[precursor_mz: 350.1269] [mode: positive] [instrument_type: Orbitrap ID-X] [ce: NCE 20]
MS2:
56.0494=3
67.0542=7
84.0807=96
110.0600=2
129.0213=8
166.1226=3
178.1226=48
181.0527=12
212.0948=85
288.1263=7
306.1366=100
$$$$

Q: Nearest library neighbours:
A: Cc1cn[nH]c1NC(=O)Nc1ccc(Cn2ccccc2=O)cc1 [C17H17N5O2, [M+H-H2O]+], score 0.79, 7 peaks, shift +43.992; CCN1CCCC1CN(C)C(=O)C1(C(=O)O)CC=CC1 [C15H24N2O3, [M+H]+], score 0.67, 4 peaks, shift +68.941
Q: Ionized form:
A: [M+H]+
Q: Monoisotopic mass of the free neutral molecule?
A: 349.1193
Q: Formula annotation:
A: C17H20ClN3O3
Q: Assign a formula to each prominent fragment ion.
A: 306.1366 C16H21ClN3O+, 212.0948 C10H15ClN3+, 181.0527 C9H10ClN2+, 178.1226 C11H16NO+, 84.0807 C5H10N+
Q: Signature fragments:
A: 84.0807 = tetrahydropyridinium (piperidine type)
Q: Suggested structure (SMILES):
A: O=C(O)C1(C(=O)N2CCC(Nc3ncccc3Cl)CC2)CC=CC1
